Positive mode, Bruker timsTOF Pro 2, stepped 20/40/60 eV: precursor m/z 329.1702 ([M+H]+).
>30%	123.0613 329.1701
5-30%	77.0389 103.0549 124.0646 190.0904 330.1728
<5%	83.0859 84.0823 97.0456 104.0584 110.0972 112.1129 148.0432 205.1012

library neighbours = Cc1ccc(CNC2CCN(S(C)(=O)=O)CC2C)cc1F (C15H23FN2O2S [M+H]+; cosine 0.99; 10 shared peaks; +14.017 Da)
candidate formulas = C9H25FN8S2 (+0.5 ppm), C16H25FN2O2S (+2.6 ppm), C13H24ClF3N4 (-3.8 ppm), C11H23F3N6S (-8.5 ppm); 42 CHNOPSFCl formulas within 10 ppm
formula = C16H25FN2O2S
fragments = 190.0904 C8H16NO2S+, 123.0613 C8H8F+, 112.1129 C7H14N+, 77.0389 C6H5+
smiles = CCC1CN(S(C)(=O)=O)CCC1NCc1ccc(C)c(F)c1
